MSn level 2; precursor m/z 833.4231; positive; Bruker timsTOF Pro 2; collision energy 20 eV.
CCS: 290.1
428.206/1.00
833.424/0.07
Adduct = [2M+Na]+
Formula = C23H27N5O2
Fragments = 428.206 C23H27N5NaO2+
Rdbe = 13
